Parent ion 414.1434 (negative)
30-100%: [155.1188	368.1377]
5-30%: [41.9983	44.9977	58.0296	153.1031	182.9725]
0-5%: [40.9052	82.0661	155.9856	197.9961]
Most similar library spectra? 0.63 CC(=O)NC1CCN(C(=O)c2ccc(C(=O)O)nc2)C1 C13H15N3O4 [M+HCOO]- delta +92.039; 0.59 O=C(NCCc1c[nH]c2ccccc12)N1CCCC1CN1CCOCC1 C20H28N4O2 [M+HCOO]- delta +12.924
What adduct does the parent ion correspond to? [M+HCOO]-
Formula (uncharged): C17H24ClN3O4
Write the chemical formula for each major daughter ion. 368.1377 C17H23ClN3O4-; 155.1188 C8H15N2O-; 153.1031 C8H13N2O-; 58.0296 C2H4NO-; 41.9983 CNO-
What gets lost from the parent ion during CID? CH2O2 (formic acid from the adduct) to 368.1377
Putative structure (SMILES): COc1cc(NC(=O)N2CCCC(CNC(C)=O)C2)c(OC)cc1Cl
Instrument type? Orbitrap ID-X, MSn scans merged into one pseudo-MS2
Collision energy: NCE 15/20/40/60 merged
